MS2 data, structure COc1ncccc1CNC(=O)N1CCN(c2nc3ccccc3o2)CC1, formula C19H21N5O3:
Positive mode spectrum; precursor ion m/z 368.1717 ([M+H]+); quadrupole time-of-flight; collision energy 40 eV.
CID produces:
92.050 57; 94.066 12; 110.061 3; 122.061 43; 134.061 4; 135.056 7; 161.072 41; 175.087 2;
187.088 3; 188.083 3; 204.114 100; 216.114 3; 230.093 28
CCS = 178.1
